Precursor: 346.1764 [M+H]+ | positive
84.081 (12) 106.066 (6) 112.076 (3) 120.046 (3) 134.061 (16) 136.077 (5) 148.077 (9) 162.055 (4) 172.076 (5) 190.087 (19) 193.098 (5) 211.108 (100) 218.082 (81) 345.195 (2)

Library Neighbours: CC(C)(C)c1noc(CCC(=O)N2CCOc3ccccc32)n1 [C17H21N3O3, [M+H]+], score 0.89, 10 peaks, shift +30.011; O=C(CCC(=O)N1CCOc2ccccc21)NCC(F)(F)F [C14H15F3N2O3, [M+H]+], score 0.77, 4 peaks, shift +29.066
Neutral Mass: 345.1689
Formula: C18H23N3O4
Smiles: O=C(CCC(=O)N1CCOc2ccccc21)NC1CCCCNC1=O
Instrument: Bruker timsTOF Pro 2
Collision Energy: stepped 20/40/60 eV
Ccs: 257.8
